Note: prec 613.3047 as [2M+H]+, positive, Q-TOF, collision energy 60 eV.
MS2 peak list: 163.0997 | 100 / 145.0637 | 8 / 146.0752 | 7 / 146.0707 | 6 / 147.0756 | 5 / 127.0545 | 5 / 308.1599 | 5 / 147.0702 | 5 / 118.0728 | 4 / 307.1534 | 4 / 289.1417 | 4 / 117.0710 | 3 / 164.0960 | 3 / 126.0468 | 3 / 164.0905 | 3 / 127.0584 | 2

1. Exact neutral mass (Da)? 306.1481
2. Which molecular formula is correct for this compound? C18H18N4O
3. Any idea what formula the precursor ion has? C36H37N8O2+
4. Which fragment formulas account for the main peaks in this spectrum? 163.0997 C8H11N4+, 146.0752 C10H10O+, 146.0707 C8H8N3+
5. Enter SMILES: c1(C2CC2C(=O)NCCc2nnc3ccccn23)ccccc1
